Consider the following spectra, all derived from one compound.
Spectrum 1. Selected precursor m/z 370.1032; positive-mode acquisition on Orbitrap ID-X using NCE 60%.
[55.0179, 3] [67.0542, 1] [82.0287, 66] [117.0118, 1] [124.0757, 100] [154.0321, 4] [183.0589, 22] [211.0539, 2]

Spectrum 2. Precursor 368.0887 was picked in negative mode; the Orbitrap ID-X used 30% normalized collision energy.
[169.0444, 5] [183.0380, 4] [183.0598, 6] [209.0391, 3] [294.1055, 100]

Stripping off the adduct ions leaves 369.0959 from 370.1032 as [M+H]+, 369.0960 from 368.0887 as [M-H]-.
Molecular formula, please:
C16H17F2N3O3S
Assign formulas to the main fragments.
from the [M+H]+ precursor, 183.0589 C8H11N2OS+; 154.0321 C7H8NOS+; 124.0757 C7H10NO+
Chemical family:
Benzenoids > Benzene and substituted derivatives > Anilides
Annotation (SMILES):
CCCc1cc(=O)[nH]c(SCC(=O)Nc2ccc(OC(F)F)cc2)n1
Q: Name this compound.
MMP-9-IN-1
